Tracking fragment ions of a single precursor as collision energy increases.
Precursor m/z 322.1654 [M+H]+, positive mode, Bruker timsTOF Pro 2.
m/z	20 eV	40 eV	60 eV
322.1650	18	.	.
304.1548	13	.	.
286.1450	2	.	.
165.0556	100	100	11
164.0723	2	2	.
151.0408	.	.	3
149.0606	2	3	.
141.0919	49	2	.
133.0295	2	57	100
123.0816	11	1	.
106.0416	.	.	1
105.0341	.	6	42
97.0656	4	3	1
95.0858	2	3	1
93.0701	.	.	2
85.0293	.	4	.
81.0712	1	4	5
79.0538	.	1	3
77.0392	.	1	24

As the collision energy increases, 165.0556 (C9H9O3+) gives way to 133.0295 (C8H5O2+) as the dominant ion.
Q: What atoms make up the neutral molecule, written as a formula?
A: C17H23NO5
Q: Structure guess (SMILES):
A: c1(CNC(=O)CCC2CCCCO2)ccc(OC)c(C(=O)O)c1
